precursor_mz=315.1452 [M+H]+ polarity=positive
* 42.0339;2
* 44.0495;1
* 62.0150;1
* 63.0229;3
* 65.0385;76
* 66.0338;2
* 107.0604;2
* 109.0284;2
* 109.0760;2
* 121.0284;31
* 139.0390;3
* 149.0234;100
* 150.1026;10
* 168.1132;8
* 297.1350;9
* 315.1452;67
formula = C16H18N4O3
neutral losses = H2O (water) to 297.1350
smiles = Cc1cc(N(C)C)nc(CNC(=O)c2ccc3c(c2)OCO3)n1
instrument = Orbitrap ID-X, MSn scans merged into one pseudo-MS2
collision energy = merged NCE 20/40/45/60
